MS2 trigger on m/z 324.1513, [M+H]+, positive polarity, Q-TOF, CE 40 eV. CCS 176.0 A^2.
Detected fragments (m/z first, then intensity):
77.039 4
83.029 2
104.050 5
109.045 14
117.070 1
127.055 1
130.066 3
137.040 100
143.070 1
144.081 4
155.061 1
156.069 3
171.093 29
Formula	C19H18FN3O
Precursor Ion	C19H19FN3O+
Fragments	137.040 C8H6FO+; 109.045 C7H6F+; 104.050 C7H6N+
Rdbe	12
Smiles	Cc1cccc(C(=O)NCCc2cnn(-c3ccccc3)c2)c1F
